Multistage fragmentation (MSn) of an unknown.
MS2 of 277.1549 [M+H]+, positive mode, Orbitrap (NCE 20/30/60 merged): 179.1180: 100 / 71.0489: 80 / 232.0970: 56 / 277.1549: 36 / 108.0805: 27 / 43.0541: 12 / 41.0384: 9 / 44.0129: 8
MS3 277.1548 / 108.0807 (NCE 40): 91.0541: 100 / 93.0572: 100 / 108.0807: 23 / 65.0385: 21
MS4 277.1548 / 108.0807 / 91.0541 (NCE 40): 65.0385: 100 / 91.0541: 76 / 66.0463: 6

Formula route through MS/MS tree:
C15H21N2O3+, minus C8H11NO3 gives C7H10N+, minus H3N gives C7H7+
Anyone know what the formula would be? C15H20N2O3
Annotation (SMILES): C(=O)(NCC)c1ccc(C)c(NC(=O)C2CCCO2)c1
